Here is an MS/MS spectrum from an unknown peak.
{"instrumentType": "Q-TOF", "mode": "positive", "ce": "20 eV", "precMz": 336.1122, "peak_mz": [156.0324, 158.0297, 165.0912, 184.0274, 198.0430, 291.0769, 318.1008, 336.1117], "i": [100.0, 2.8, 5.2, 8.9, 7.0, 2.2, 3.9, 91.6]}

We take [M+H]+, so the intact neutral weighs 336.1122 - 1.0073 = 335.1049 Da.
Formula: C16H18ClN3O3, +3.7 ppm, RDBE 9 (one of 73 candidates at 10 ppm).
Peak-by-peak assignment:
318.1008 C16H17ClN3O2+, loss of water (H2O)
198.0430 C8H9ClN3O+, loss of C8H10O2
184.0274 C7H7ClN3O+, loss of C9H12O2
165.0912 C10H13O2+, loss of C6H6ClN3O
156.0324 C6H7ClN3+, loss of C10H12O3
Which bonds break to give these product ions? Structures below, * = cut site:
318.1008 *CCN(CC(*)c1ccc(OC)c(OC)c1)c1ncc(Cl)cn1
198.0430 *C1CN(c2ncc(Cl)cn2)CCO1
184.0274 *CN(CCO*)c1ncc(Cl)cn1
165.0912 *CC(*)c1ccc(OC)c(OC)c1
Output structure COc1ccc(C2CN(c3ncc(Cl)cn3)CCO2)cc1OC, formula C16H18ClN3O3.
